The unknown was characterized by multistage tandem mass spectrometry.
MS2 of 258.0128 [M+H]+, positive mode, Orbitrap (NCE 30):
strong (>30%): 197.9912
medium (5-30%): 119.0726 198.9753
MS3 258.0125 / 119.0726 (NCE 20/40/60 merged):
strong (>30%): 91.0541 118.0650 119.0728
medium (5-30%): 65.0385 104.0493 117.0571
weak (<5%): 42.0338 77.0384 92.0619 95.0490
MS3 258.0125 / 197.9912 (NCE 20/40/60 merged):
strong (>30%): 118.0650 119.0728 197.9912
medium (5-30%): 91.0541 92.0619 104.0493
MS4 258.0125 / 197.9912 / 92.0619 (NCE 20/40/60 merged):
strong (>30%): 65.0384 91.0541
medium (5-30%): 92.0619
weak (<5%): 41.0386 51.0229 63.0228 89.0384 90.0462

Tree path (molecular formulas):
C10H13BrNO2+, minus C2H4BrO2 gives C8H9N+
C10H13BrNO2+, minus C2H4O2 gives C8H9BrN+, minus CHBrN gives C7H8+
Q: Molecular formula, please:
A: C10H12BrNO2
Q: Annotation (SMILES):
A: COC(=O)C(N)Cc1ccc(Br)cc1
